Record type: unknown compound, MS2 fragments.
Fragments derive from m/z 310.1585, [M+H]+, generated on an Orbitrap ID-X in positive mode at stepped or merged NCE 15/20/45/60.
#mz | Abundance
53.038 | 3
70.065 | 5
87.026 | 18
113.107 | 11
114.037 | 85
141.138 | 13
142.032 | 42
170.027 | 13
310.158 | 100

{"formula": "C15H23N3O2S", "smiles": "Cc1sc(=O)n(CC(=O)N2CCC(N3CCCC3)C2)c1C"}
